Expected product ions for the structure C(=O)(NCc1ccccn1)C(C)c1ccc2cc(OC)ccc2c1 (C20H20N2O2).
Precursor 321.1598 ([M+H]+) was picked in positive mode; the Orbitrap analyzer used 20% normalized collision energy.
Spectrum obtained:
m/z intensidade
109.076 100
185.096 74
303.149 17
321.160 88
